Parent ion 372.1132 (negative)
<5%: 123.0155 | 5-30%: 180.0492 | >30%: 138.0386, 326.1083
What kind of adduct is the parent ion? [M+HCOO]-
What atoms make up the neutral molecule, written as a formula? C16H17N5OS
Which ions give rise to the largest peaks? 326.1083 C16H16N5OS-, 180.0492 C9H10NOS-, 138.0386 C7H8NS-
What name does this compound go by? 3-({IMIDAZO[1,2-A]PYRAZIN-3-YL}AMINO)-N-[4-(METHYLSULFANYL)PHENYL]PROPANAMIDE
Give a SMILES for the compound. CSc1ccc(NC(=O)CCNc2cnc3cnccn23)cc1
MS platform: Orbitrap ID-X
Energy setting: NCE 20%
